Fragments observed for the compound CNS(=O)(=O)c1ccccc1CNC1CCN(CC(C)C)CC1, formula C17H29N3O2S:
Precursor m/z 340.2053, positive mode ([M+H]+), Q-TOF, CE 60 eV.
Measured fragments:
82.0667 (6, C5H8N+), 84.0822 (98, C5H10N+), 96.0821 (3, C6H10N+), 98.0976 (39, C6H12N+), 109.0118 (2, C6H5S+), 110.0975 (36, C7H12N+), 112.1132 (2, C7H14N+), 124.1131 (6, C8H14N+), 125.1210 (22, C8H15N+), 140.1443 (100, C9H18N+)
CCS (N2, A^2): 175.1
